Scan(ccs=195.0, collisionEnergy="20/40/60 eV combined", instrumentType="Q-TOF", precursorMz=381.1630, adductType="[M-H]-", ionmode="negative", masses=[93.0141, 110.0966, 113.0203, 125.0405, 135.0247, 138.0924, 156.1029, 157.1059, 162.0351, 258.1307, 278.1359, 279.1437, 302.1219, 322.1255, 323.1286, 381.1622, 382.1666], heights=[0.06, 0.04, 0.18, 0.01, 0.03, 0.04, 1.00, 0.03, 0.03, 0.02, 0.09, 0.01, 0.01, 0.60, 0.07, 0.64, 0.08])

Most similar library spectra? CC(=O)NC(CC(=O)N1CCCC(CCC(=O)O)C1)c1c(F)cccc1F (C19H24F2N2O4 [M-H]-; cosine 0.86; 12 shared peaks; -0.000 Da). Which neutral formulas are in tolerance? C19H24F2N2O4 (-0.4 ppm), C14H22N8O5 (-2.7 ppm), C17H24ClFN6O (+4.9 ppm), C30H22 (-4.9 ppm), C18H32Cl2O4 (+6.6 ppm); 86 CHNOPSFCl formulas within 10 ppm. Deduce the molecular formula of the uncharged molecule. C19H24F2N2O4. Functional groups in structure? carboxylic acid, amide, benzene ring, piperidine, aryl fluoride. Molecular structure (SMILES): N(C(C)=O)C(CC(=O)N1CCCCC1CCC(=O)O)c1c(F)cccc1F.
